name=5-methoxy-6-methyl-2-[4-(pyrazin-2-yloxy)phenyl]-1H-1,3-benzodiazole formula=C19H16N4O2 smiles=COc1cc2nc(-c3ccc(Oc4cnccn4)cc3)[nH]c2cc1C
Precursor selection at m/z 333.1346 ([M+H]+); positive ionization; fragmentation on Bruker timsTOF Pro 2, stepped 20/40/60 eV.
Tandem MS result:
92.050 22
93.057 34
170.071 36
222.079 27 C14H10N2O+
223.087 46 C14H11N2O+
234.103 36
261.114 283 C16H13N4+
289.109 109 C17H13N4O+
290.116 470
305.140 173 C18H17N4O+
318.111 112 C18H14N4O2+
333.135 999 C19H17N4O2+
